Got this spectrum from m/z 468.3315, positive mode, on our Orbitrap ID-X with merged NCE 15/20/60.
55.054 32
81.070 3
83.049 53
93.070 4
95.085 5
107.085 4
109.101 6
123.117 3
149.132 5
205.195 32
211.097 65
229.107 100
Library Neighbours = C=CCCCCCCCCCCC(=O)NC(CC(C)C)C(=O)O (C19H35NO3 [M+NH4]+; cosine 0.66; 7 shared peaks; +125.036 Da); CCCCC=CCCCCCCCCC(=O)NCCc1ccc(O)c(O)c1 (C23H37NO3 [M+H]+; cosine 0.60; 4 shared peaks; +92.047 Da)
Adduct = [M+NH4]+
Candidate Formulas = C24H44F2O3S (-0.6 ppm), C26H42O6 (-1.0 ppm), C22H39ClN8 (-2.1 ppm); 26 CHNOPSFCl formulas within 5 ppm
Formula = C26H42O6
Precursor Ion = C26H46NO6+
Fragments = 229.107 C11H17O5+, 211.097 C11H15O4+, 83.049 C5H7O+
Class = Prenol lipids / Sesquiterpenoids
Smiles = C=C1CCCC2(C)CCC(C(C)(C)OC3OC(C)C(O)C(O)C3OC(=O)C(C)=CC)CC12
